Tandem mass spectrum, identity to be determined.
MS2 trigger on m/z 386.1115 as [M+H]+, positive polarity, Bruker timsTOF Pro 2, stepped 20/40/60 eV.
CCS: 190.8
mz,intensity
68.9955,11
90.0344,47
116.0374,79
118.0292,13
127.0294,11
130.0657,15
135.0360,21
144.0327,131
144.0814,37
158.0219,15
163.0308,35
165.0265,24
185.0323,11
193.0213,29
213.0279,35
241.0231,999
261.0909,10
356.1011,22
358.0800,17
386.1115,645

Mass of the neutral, [M+H]+ basis: 386.1115 - 1.0073 = 385.1042 Da
Candidate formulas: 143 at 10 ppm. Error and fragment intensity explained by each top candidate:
C15H20N3O7P +0.9 ppm, 100%
C20H14F3N3O2 +1.1 ppm, 100%
C15H12FN9O3 -1.3 ppm, 100%
C17H15F4N3O3 -1.9 ppm, 100%
C16H16N7O3P -2.6 ppm, 100%
Equal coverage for C20H14F3N3O2 and C15H20N3O7P in the MS/MS; the formula we report is C20H14F3N3O2 (+1.1 ppm, RDBE 14).
Annotated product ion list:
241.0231 C10H4F3N2O2+, loss of C10H11N
213.0279 C9H4F3N2O+, loss of C11H11NO
116.0374 C7H4N2+, loss of C13H11F3NO2
Rough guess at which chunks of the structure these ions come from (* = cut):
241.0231 *C(=O)c1ccc(-c2noc(C(F)(F)F)n2)cc1
213.0279 *c1ccc(-c2noc(C(F)(F)F)n2)cc1
Identity: 1'-{4-[5-(trifluoromethyl)-1,2,4-oxadiazol-3-yl]benzoyl}-1',2'-dihydrospiro[cyclopropane-1,3'-indole], C20H14F3N3O2, structure O=C(c1ccc(-c2noc(C(F)(F)F)n2)cc1)N1CC2(CC2)c2ccccc21.
